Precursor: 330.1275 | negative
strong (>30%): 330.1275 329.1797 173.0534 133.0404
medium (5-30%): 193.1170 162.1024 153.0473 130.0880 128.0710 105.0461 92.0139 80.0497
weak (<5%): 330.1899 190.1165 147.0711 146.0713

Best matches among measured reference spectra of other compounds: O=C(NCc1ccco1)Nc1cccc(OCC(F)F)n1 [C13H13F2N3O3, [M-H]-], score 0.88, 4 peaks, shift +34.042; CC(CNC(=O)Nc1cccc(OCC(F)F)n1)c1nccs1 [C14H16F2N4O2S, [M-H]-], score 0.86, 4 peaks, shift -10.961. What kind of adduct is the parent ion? [M-H]-. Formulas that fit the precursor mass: C14H19F2N3O4 (+1.2 ppm), C17H18F5N (-3.5 ppm), C13H17N9S (+6.1 ppm); 54 CHNOPSFCl formulas within 10 ppm. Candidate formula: C14H19F2N3O4. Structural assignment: O=C(Nc1cccc(OCC(F)F)n1)N1CC(CO)CC1CO. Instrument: Bruker timsTOF Pro 2. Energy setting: stepped 20/40/60 eV. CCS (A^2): 183.9.
